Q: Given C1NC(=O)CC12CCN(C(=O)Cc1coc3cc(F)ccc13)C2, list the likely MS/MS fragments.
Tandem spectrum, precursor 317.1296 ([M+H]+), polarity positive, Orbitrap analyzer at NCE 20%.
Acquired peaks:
317.130 = 999; 141.102 = 390; 167.082 = 224; 113.071 = 80; 149.040 = 34; 124.076 = 30
